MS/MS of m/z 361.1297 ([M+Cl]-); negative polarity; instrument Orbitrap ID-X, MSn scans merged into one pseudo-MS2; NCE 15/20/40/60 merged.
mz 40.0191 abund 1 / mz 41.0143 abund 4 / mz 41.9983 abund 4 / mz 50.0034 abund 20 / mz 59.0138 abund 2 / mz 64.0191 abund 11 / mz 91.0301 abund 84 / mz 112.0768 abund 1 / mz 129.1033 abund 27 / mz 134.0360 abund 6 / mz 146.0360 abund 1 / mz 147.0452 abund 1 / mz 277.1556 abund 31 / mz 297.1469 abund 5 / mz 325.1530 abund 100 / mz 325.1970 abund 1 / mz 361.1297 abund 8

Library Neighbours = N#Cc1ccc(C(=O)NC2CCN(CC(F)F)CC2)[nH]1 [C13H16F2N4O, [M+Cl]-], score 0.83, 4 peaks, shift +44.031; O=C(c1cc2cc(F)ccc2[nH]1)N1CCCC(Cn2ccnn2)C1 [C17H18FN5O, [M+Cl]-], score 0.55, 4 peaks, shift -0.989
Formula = C15H18N8O
Precursor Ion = C15H18ClN8O-
Fragments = 325.1530 C15H17N8O-; 129.1033 C6H13N2O-; 91.0301 C5H3N2-; 64.0191 C4H2N-; 50.0034 C3N-; 41.9983 CNO-
Smiles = CN1CC(NC(=O)c2ccn3nnnc3c2)C(c2cncn2C)C1
